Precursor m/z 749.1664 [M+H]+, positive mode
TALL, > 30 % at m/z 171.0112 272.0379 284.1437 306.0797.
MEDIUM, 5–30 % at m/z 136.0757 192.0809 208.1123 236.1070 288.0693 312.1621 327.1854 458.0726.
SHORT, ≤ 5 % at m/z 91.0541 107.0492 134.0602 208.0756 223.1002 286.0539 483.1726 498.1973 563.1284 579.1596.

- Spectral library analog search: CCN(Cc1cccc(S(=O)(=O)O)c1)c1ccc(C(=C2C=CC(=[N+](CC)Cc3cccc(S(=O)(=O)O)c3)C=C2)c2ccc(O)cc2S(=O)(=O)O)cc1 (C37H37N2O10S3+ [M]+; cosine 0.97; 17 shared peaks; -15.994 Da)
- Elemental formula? C37H36N2O9S3
- Which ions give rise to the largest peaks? 458.0726 C22H20NO6S2+; 288.0693 C15H14NO3S+; 286.0539 C15H12NO3S+; 272.0379 C14H10NO3S+; 208.1123 C15H14N+; 171.0112 C7H7O3S+
- Which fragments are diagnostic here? 91.0541 = benzyl/tropylium
- double_bond_equivalents: 21
- What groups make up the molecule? aniline nitrogen, sulfonic acid, benzene ring
- Name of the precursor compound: Brillant blue
- Please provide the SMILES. CCN(Cc1cccc(S(=O)(=O)[O-])c1)c1ccc(C(=C2C=CC(=[N+](CC)Cc3cccc(S(=O)(=O)O)c3)C=C2)c2ccccc2S(=O)(=O)O)cc1
- Instrument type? Orbitrap ID-X
- Energy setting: NCE 45%
